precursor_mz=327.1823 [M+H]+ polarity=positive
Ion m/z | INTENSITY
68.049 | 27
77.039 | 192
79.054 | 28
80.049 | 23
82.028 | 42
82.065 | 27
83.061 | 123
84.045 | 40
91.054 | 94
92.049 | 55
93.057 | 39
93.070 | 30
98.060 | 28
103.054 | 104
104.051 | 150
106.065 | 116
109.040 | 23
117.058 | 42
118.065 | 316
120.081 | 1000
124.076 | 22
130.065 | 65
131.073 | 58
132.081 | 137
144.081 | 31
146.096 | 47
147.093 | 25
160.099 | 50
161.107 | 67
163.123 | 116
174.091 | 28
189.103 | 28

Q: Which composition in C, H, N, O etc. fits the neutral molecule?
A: C18H22N4O2
Q: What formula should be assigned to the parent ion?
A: C18H23N4O2+
Q: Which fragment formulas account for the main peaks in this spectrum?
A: 132.081 C9H10N+; 120.081 C8H10N+; 118.065 C8H8N+; 104.051 C7H6N+; 77.039 C6H5+
Q: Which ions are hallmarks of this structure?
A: 77.039 = phenyl
Q: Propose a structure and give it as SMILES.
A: O=C(CCc1nc(C2CC2)no1)N1CCN(c2ccccc2)CC1
Q: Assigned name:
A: 3-(3-cyclopropyl-1,2,4-oxadiazol-5-yl)-1-(4-phenylpiperazin-1-yl)propan-1-one
Q: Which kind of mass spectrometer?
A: Bruker timsTOF Pro 2
Q: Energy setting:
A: 60 eV
Q: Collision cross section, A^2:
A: 177.5
